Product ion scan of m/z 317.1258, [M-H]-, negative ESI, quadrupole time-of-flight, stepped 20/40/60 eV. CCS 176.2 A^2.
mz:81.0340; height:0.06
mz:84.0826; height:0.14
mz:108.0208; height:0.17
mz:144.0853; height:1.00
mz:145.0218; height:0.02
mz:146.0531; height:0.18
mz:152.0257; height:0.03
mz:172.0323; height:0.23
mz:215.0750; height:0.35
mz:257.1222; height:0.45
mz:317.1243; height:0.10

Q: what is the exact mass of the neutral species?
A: 318.1326
Q: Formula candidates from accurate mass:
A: C13H20F2N4OS (+1.5 ppm), C15H26O3S2 (+2.3 ppm), C12H25ClF2N2OS (-4.2 ppm), C12H24F2O5S (+5.7 ppm); 45 CHNOPSFCl formulas within 10 ppm
Q: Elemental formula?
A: C13H20F2N4OS
Q: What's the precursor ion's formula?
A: C13H19F2N4OS-
Q: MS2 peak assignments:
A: 257.1222 C11H15F2N4O-, 215.0750 C8H9F2N4O-, 172.0323 C6H4F2N3O-, 146.0531 C5H6F2N3-, 144.0853 C7H14NS-
Q: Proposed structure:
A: CC(C)C1CN(C(=O)Nc2cnn(CC(F)F)c2)CCS1
